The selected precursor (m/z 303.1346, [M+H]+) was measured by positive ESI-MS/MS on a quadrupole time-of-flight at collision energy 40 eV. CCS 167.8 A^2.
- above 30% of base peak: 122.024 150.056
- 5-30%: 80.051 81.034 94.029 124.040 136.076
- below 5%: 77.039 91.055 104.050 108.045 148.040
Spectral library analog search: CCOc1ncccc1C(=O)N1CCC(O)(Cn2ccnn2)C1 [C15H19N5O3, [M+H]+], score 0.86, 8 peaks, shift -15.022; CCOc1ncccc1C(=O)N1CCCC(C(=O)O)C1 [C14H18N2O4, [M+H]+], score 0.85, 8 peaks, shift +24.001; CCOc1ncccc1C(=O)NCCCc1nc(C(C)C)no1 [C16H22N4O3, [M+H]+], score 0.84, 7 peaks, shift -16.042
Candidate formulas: C16H18N2O4 (+2.2 ppm), C14H23FN2S2 (-4.5 ppm), C9H15FN8O3 (+7.3 ppm), C15H21F2O2P (+8.6 ppm); 40 CHNOPSFCl formulas within 10 ppm
MolecularFormula: C16H18N2O4
Annotate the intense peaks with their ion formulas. 150.056 C8H8NO2+; 136.076 C8H10NO+; 124.040 C6H6NO2+; 122.024 C6H4NO2+; 108.045 C6H6NO+; 94.029 C5H4NO+; 80.051 C5H6N+
What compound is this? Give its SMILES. CCOc1cccc(COC(=O)c2cccnc2OCC)n1
Compound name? (6-ethoxypyridin-2-yl)methyl 2-ethoxypyridine-3-carboxylate
